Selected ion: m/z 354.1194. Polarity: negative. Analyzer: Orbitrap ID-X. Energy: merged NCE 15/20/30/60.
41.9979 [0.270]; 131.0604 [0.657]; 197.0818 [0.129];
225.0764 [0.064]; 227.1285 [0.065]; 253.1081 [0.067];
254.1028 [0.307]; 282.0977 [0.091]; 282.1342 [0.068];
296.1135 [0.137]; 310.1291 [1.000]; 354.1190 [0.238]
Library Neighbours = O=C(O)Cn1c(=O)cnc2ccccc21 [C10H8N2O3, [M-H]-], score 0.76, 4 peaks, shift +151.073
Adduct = [M-H]-
Formula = C17H17N5O4
Fragments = 310.1291 C16H16N5O2-; 296.1135 C15H14N5O2-; 282.0977 C14H12N5O2-; 254.1028 C13H12N5O-; 41.9979 CNO-
Neutral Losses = CO2 (carbon dioxide) to 310.1291
Diagnostic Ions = 41.9979 = cyanate
Class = Amines
Smiles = N1(c2ccccc2C)CCn2c1nc1c2c(=O)n(CC(=O)O)c(=O)n1C
